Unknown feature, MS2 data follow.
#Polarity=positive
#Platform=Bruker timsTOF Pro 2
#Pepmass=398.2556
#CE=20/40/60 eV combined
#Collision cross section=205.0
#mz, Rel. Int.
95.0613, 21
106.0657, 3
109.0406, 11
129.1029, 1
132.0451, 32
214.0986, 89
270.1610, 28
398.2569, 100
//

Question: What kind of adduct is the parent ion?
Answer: [M+H]+
Question: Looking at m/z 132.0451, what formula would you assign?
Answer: C8H6NO+
Question: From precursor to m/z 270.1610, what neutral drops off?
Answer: C6H12N2O
Question: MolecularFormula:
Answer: C22H31N5O2
Question: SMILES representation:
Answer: Cc1cc(C(=O)Nc2ccccc2CN2CCCC(C(N)=O)C2)nn1C(C)(C)C
